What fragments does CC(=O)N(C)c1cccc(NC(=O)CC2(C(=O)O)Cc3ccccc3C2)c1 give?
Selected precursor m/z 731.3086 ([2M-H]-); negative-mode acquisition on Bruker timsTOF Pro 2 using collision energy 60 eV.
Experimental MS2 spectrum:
Strong, 30-100%: m/z 157.066 / 163.088 / 201.055 / 321.160 / 347.140 / 365.150
Medium, 5-30%: m/z 121.077 / 183.045
Weak, 0-5%: m/z 305.130 / 319.143
Collision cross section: 270.8
